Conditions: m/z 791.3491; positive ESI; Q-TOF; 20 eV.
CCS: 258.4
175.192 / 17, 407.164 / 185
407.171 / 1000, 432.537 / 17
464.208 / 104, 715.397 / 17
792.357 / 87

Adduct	[2M+Na]+
Formula	C20H24N4O4
Groups	amide; lactam; methoxy; benzene ring; pyrazole
Smiles	COc1ccc(N2CC(C(=O)Nc3cnn(CC4CCCO4)c3)CC2=O)cc1
